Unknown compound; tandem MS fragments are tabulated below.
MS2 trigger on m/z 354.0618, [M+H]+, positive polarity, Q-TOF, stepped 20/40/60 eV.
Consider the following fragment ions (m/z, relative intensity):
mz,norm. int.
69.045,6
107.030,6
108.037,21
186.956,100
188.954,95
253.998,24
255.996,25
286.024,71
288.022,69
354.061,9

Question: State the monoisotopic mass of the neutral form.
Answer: 353.0539
Question: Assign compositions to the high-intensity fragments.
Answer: 286.024 C12H14BrFNO+, 253.998 C11H10BrFN+, 186.956 C7H5BrF+, 108.037 C7H5F+, 107.030 C7H4F+, 69.045 C3H5N2+
Question: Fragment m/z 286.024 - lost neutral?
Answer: C3H4N2
Question: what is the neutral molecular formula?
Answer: C15H17BrFN3O
Question: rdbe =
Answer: 8
Question: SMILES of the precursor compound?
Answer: COC1CC(c2ncc[nH]2)N(Cc2cccc(F)c2Br)C1
